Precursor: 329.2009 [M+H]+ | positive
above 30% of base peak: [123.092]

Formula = C15H28N4O2S
Smiles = CCCS(=O)(=O)NC1CCN(Cc2c(C)nn(C)c2C)CC1
Instrument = Bruker timsTOF Pro 2
Collision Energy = 20/40/60 eV combined
Ccs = 248.4
